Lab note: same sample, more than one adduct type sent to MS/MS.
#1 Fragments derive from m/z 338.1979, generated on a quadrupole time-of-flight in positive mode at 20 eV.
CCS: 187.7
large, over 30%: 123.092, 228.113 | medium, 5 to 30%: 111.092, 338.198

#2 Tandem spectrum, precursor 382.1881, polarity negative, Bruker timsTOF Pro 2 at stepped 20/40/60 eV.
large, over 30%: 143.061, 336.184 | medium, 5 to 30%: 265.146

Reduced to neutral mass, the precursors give 337.1906 from 338.1979 as [M+H]+; 337.1899 from 382.1881 as [M+HCOO]-.
1. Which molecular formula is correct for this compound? C19H23N5O
2. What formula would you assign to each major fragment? from the [M+H]+ precursor, 228.113 C13H14N3O+, 123.092 C7H11N2+, 111.092 C6H11N2+
3. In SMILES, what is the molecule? CCNC(=O)c1cc(NCc2cn(C)nc2CC)nc2ccccc12
4. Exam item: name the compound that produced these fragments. N-ethyl-2-{[(3-ethyl-1-methyl-1H-pyrazol-4-yl)methyl]amino}quinoline-4-carboxamide
